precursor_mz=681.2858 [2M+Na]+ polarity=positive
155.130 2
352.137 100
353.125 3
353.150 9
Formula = C16H19N5O3
Fragments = 352.137 C16H19N5NaO3+
Groups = amide; benzene ring
Smiles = CN(C)C(=O)COC1CN(C(=O)c2cnn(-c3ccccc3)n2)C1
Name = N,N-dimethyl-2-{[1-(2-phenyl-2H-1,2,3-triazole-4-carbonyl)azetidin-3-yl]oxy}acetamide
Instrument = Bruker timsTOF Pro 2
Collision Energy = 20 eV
Ccs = 249.1
